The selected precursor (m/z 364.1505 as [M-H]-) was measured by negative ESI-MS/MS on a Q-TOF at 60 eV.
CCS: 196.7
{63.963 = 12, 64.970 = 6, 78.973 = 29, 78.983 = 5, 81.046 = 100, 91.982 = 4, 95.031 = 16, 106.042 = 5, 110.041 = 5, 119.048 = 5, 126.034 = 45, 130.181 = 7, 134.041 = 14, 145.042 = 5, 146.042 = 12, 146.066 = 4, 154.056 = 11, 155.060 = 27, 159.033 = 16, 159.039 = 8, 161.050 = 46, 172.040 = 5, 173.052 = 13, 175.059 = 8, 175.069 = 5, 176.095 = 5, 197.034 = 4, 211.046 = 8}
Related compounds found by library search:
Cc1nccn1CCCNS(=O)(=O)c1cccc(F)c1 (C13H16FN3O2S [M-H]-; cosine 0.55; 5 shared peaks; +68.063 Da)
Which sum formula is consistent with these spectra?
C18H24FN3O2S
Interpreted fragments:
155.060 C10H7N2-; 81.046 C4H5N2-; 78.973 HNO2S-
Rings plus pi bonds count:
8
Substructure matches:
sulfonamide; benzene ring; pyrazole; aryl fluoride
Inferred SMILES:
O=S(=O)(CC1CCCCC1)NCCc1ccn(-c2ccc(F)cc2)n1
